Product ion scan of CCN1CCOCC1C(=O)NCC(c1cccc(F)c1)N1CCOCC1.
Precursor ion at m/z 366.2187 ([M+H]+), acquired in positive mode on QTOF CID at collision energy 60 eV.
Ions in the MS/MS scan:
84.0813 ... 21 <C5H10N+>, 85.0532 ... 4 <C4H7NO+>, 86.0975 ... 7 <C5H12N+>, 114.0919 ... 100 <C6H12NO+>, 118.0656 ... 3 <C8H8N+>, 138.0720 ... 6 <C8H9FN+>
